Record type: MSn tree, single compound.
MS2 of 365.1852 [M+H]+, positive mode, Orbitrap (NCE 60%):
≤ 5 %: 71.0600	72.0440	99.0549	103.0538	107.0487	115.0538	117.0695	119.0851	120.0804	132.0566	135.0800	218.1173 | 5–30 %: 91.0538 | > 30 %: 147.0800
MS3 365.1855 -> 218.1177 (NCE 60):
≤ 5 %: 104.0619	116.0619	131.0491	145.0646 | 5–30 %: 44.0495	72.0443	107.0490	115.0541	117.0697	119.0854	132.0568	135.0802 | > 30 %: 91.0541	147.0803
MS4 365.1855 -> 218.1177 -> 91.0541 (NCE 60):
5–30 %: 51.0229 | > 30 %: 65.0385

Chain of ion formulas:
C22H25N2O3+ -(C9H9NO)-> C13H16NO2+ -(C6H9NO2)-> C7H7+
formula	C22H24N2O3
smiles	COc1ccc2c(c1)C(C(=O)N1CCNC(=O)C1c1ccccc1C)CC2
